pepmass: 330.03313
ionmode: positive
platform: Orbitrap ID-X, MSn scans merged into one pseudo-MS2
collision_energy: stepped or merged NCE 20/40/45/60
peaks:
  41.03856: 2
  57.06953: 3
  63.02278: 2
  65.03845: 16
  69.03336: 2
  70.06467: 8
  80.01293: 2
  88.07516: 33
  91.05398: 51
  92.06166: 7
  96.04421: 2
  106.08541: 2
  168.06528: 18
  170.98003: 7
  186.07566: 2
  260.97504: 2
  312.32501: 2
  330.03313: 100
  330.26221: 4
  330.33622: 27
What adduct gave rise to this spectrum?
[M+H]+
Calculate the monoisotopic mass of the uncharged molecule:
329.0263
Assigned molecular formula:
C13H16BrNO4
Determine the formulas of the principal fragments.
168.06528 C8H10NO3+; 91.05398 C7H7+; 88.07516 C4H10NO+
Inferred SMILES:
O=C1OC2C(Br)C3CC2C1C3C(=O)N1CCOCC1
